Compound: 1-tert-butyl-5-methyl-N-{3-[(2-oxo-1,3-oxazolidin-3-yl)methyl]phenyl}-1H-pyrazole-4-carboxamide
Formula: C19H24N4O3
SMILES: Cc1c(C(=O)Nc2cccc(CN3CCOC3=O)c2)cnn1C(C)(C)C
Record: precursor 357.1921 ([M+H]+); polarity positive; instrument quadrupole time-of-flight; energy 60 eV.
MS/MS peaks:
strong [30-100%] | 132.045 [C8H6NO+]
medium [5-30%] | 109.041 [C5H5N2O+]	106.066 [C7H8N+]	104.051 [C7H6N+]	77.040 [C6H5+]
